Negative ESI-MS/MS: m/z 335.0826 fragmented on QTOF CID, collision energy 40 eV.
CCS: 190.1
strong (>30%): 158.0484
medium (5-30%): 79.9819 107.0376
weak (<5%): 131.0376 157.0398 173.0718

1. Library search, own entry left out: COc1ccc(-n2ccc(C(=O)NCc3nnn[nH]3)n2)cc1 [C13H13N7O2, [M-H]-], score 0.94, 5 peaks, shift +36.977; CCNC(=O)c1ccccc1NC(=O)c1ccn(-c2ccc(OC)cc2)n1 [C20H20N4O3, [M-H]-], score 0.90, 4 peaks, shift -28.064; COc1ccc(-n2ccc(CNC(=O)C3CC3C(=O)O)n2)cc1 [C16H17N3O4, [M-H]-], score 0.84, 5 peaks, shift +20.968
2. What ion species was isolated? [M-H]-
3. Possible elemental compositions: C14H22ClO5P (+1.6 ppm), C14H16N4O4S (+1.9 ppm), C17H12F4N2O (+3.9 ppm), C9H23Cl2N4O3P (+4.1 ppm); 95 CHNOPSFCl formulas within 10 ppm
4. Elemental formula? C14H16N4O4S
5. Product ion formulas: 79.9819 H2NO2S-
6. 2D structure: COc1ccc(-n2ccc(C(=O)N3CC(S(N)(=O)=O)C3)n2)cc1
7. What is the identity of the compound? 1-[1-(4-methoxyphenyl)-1H-pyrazole-3-carbonyl]azetidine-3-sulfonamide
